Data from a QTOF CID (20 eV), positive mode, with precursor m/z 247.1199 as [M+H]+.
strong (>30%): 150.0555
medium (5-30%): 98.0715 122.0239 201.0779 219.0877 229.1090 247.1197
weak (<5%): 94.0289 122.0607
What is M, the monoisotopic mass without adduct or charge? 246.1117. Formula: C12H14N4O2. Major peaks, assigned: 229.1090 C12H13N4O+, 219.0877 C10H11N4O2+, 201.0779 C10H9N4O+, 150.0555 C8H8NO2+, 122.0239 C6H4NO2+. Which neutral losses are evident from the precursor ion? H2O (water) to 229.1090, C2H4 (ethylene) to 219.0877, C2H6O (ethanol) to 201.0779. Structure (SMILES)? CCOc1ncccc1C(=O)Nc1ccn(C)n1.
